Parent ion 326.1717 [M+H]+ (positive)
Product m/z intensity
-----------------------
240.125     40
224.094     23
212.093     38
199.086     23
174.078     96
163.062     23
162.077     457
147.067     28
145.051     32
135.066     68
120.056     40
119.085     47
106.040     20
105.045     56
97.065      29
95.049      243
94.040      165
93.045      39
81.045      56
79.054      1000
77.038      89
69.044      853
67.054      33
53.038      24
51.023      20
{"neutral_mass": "325.1651", "formula": "C16H19N7O", "groups": "alcohol, imidazole, pyrazole, pyrimidine", "smiles": "OC1CC(Cn2cccn2)CC1Nc1nccc(-n2ccnc2)n1", "name": "rac-(1R,2R)-2-{[4-(1H-imidazol-1-yl)pyrimidin-2-yl]amino}-4-[(1H-pyrazol-1-yl)methyl]cyclopentan-1-ol", "instrument": "Orbitrap ID-X", "collision_energy": "NCE 60"}
